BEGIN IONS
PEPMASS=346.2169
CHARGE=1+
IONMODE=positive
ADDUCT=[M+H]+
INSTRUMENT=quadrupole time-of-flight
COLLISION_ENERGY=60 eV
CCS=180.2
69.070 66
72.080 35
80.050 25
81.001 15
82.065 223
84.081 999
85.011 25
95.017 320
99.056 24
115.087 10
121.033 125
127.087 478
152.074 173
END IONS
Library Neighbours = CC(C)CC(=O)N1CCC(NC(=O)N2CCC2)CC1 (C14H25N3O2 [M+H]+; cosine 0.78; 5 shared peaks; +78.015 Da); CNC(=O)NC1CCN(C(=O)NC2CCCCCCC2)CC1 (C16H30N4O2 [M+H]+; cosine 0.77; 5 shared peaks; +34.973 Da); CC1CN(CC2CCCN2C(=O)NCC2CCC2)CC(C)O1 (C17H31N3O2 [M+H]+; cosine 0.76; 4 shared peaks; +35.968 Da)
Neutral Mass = 345.2086
Candidate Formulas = C16H31N3O3S (+2.9 ppm), C14H28FN7S (-4.3 ppm), C17H32NO4P (+7.9 ppm), C16H28FN3O4 (+9.4 ppm); 23 CHNOPSFCl formulas within 10 ppm
Formula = C16H31N3O3S
Fragments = 127.087 C6H11N2O+; 95.017 C2H7O2S+; 84.081 C5H10N+
Diagnostic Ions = 84.081 = tetrahydropyridinium (piperidine type); 69.070 = prenyl cation
Smiles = CC(C)=CCN1CCC(NC(=O)N(C)C(C)CS(C)(=O)=O)CC1
